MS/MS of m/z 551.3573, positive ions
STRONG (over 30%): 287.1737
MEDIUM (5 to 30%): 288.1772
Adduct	[2M+Na]+
Formula	C15H24N2O2
Fragments	287.1737 C15H24N2NaO2+
Instrument	Bruker timsTOF Pro 2
Collision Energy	40 eV
Ccs	230.8
